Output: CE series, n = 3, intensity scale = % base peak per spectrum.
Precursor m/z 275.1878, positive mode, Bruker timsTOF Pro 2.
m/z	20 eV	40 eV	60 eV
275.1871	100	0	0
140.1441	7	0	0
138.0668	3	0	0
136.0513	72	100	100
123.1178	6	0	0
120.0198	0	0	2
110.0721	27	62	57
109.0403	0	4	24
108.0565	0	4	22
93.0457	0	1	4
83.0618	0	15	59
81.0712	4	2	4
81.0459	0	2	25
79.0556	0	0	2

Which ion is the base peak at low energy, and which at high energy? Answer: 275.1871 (C15H23N4O+) and 136.0513 (C6H6N3O+), respectively.
Adduct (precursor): [M+H]+
Peak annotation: 136.0513 C6H6N3O+, 110.0721 C5H8N3+, 108.0565 C5H6N3+, 83.0618 C4H7N2+, 81.0459 C4H5N2+
Which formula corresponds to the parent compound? C15H22N4O
What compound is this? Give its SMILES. Cc1ncc(NC(=O)NC2CCCC(C3CC3)C2)cn1
